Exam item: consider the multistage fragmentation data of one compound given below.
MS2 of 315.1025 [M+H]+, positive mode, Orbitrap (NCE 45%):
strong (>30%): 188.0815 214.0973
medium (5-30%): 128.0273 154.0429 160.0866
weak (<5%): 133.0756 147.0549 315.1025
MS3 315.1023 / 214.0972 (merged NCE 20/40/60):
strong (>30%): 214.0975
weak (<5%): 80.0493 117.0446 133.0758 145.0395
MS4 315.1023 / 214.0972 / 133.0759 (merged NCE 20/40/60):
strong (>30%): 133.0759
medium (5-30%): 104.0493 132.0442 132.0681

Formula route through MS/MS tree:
C14H15N6OS+, minus C2H3N3S gives C12H12N3O+, minus C4H3NO gives C8H9N2+
- Identify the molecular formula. C14H14N6OS
- Connectivity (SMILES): c1cc(N2CCN(c3nncs3)CC2)nnc1-c1ccco1
